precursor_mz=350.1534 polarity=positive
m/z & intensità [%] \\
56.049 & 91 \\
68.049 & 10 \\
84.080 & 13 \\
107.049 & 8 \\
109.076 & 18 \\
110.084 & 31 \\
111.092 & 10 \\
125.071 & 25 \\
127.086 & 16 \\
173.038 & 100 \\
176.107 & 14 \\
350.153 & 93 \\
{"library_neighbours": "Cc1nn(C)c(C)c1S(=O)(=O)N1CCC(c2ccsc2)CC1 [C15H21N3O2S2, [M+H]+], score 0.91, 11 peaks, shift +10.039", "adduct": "[M+H]+", "candidate_formulas": "C17H23N3O3S (+0.3 ppm), C9H25ClFN7O2S (-0.5 ppm), C14H24FN3O4S (-3.0 ppm); 33 CHNOPSFCl formulas within 5 ppm", "formula": "C17H23N3O3S", "diagnostic_ions": "84.080 = tetrahydropyridinium (piperidine type)", "smiles": "Cc1nn(C)c(C)c1S(=O)(=O)N1CCC(c2ccc(O)cc2)CC1", "instrument": "Orbitrap ID-X, MSn scans merged into one pseudo-MS2", "collision_energy": "NCE 20/40/45/60 merged"}
